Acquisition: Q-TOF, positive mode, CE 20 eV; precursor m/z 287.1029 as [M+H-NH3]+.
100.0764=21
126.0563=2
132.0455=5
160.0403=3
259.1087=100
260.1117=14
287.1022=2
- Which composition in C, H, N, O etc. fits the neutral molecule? C15H17N3O4
- Which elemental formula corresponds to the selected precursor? C15H15N2O4+
- Label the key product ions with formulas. 259.1087 C14H15N2O3+, 132.0455 C8H6NO+, 100.0764 C5H10NO+
- Structure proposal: CC1OCCN(C(=O)Cc2noc3ccccc23)C1C(N)=O
